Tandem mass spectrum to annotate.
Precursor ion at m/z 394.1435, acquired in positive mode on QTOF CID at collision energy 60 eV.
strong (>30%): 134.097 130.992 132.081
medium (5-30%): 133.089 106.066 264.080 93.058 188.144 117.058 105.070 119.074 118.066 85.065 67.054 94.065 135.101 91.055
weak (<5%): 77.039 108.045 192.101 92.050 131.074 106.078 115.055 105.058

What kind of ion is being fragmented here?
[M+H]+
What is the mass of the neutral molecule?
393.1358
Give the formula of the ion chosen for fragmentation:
C18H24N3O5S+
Which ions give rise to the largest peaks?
264.080 C12H14N3O2S+; 134.097 C9H12N+; 133.089 C9H11N+; 132.081 C9H10N+; 130.992 C3H3N2O2S+; 117.058 C8H7N+; 106.066 C7H8N+; 93.058 C6H7N+
Annotate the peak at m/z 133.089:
C9H11N+
Assign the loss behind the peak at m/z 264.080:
C6H10O3
Which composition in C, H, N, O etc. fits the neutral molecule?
C18H23N3O5S
Total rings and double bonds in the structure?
9
Contained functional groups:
carboxylic acid; aniline nitrogen; sulfonamide; benzene ring; pyrazole
Identify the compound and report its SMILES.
O=S(=O)(Nc1ccc(C(C)(C)C(=O)O)cc1)c1cnn(C2CCOCC2)c1
What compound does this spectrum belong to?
2-methyl-2-{4-[1-(oxan-4-yl)-1H-pyrazole-4-sulfonamido]phenyl}propanoic acid
